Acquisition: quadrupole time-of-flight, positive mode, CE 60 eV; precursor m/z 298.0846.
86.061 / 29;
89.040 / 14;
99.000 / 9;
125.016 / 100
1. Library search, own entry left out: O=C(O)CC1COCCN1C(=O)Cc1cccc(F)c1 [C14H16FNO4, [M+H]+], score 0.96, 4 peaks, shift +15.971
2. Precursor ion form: [M+H]+
3. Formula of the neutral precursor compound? C14H16ClNO4
4. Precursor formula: C14H17ClNO4+
5. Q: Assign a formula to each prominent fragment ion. 125.016 C7H6Cl+, 89.040 C7H5+, 86.061 C4H8NO+
6. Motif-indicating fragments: 125.016 = chlorobenzyl
7. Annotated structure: O=C(O)CC1COCCN1C(=O)Cc1ccc(Cl)cc1
